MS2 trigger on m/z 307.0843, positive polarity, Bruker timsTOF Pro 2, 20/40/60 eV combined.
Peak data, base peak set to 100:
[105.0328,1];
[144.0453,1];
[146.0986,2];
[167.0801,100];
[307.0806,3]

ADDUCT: [M+Na]+
FORMULA: C11H16N4O3S
PRECURSOR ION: C11H16N4NaO3S+
SMILES: CNC(=O)C1CN(C(=O)Nc2nc(C)cs2)CCO1
NAME: N2-methyl-N4-(4-methyl-1,3-thiazol-2-yl)morpholine-2,4-dicarboxamide
